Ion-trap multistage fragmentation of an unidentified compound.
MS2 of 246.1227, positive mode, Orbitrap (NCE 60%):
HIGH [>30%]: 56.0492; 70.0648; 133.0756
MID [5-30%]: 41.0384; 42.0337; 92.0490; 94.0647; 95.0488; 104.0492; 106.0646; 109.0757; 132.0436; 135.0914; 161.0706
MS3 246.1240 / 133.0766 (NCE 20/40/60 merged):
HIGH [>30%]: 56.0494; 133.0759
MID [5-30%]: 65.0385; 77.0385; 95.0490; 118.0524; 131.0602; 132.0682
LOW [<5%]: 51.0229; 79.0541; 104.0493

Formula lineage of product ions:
C13H16N3O2+, minus C5H7NO2 gives C8H9N2+
adduct: [M+H-H2O]+
formula: C13H17N3O3
smiles: Cc1c(C2C(C(=O)O)CC(=O)N2C2CC2)cnn1C
